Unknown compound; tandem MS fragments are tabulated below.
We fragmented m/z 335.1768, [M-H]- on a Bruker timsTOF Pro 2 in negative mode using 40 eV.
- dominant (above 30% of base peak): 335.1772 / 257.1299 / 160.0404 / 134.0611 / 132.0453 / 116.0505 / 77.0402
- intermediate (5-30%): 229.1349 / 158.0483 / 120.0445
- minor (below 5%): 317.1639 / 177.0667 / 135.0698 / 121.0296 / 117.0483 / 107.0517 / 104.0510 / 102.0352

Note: [M-H]- assumed; M = 335.1768 + 1.0073 = 336.1841 Da.
Elemental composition C21H24N2O2 (+0.9 ppm, RDBE 11), picked from 32 formulas within 10 ppm.
Fragments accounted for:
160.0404 C9H6NO2-, loss of C12H17N
134.0611 C8H8NO-, loss of C13H15NO
132.0453 C8H6NO-, loss of C13H17NO
116.0505 C8H6N-, loss of C13H17NO2
77.0402 C6H5-, loss of C15H18N2O2
Cleaved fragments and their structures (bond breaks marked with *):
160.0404 *C(=O)CNC(=O)c1ccccc1
134.0611 *CNC(=O)c1ccccc1
132.0453 *CNC(=O)c1ccccc1
The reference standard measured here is N-(4-phenylcyclohexyl)-2-(phenylformamido)acetamide, C21H24N2O2, O=C(CNC(=O)c1ccccc1)NC1CCC(c2ccccc2)CC1.
